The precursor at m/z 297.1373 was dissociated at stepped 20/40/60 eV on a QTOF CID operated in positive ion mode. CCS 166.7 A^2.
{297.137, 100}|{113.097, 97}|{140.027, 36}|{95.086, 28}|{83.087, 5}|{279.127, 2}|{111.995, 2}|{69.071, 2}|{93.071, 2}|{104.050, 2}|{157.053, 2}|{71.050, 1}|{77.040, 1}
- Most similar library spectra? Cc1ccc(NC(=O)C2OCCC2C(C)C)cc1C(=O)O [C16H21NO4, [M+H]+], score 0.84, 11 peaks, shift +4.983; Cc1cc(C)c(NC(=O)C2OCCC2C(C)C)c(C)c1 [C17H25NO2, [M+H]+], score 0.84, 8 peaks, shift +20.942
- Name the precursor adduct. [M+H]+
- Which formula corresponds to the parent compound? C15H21ClN2O2
- Major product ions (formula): 140.027 C7H7ClN+, 113.097 C7H13O+, 95.086 C7H11+, 83.087 C6H11+
- Any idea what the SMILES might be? CCC1(C(=O)NC(C)c2ccc(Cl)cn2)CCOCC1
